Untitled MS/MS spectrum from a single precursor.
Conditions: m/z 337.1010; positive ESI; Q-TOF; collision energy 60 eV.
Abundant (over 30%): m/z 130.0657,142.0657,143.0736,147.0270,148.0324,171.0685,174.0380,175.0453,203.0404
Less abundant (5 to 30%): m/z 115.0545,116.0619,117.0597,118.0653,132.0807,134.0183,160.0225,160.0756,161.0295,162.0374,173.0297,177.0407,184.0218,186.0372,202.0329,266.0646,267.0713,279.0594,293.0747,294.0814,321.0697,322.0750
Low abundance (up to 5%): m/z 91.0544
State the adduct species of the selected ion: [M+H]+. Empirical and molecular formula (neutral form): C19H16N2O2S. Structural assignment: COc1ccccc1-c1nc(-c2ccc3c(c2)CCC(=O)N3)cs1.
